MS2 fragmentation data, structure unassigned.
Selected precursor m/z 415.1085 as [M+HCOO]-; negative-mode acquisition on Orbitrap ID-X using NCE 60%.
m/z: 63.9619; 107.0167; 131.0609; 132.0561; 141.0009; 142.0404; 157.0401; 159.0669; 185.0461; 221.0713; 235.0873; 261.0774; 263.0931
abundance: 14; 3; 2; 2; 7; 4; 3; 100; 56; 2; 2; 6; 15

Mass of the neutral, [M+HCOO]- basis: 415.1085 - 44.9982 = 370.1103 Da
Accurate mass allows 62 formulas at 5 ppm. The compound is C18H18N4O3S (+0.9 ppm, 12 rings plus double bonds).
Peak-by-peak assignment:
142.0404 C8H4N3-, loss of C11H15NO5S
141.0009 C6H5O2S-, loss of C13H14N4O3
107.0167 C3H7O2S-, loss of C16H12N4O3
63.9619 O2S-, loss of C19H19N4O3
Each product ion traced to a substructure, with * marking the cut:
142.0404 *c1cccc(-c2ncn[nH]2)c1
141.0009 *c1ccccc1S(*)(=O)=O
107.0167 *S(=O)(=O)C(C)C
Best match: CC(C)S(=O)(=O)c1ccccc1C(=O)Nc1cccc(-c2ncn[nH]2)c1 [C18H18N4O3S]
